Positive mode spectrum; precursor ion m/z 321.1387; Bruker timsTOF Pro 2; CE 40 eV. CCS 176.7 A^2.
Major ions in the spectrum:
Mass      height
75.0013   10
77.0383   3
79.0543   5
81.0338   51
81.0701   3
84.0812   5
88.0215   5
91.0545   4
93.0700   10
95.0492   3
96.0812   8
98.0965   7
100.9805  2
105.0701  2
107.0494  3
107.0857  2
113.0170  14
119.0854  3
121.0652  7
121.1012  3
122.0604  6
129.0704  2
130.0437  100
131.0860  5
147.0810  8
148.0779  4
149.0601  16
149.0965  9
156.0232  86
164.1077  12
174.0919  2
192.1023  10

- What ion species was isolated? [M+H]+
- What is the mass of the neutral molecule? 320.1307
- Precursor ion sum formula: C15H21N4O2S+
- Fragment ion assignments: 192.1023 C11H14NO2+, 164.1077 C10H14NO+, 156.0232 C5H6N3OS+, 149.0601 C9H9O2+, 130.0437 C4H8N3S+, 113.0170 C4H5N2S+, 93.0700 C7H9+, 81.0338 C5H5O+
- How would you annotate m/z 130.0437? C4H8N3S+
- Single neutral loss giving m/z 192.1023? C4H7N3S
- what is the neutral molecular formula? C15H20N4O2S
- In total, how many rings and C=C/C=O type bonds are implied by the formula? 8
- What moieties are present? urea; piperidine; furan
- Inferred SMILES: CCc1nnc(NC(=O)N2CCC(C)CC2c2ccco2)s1
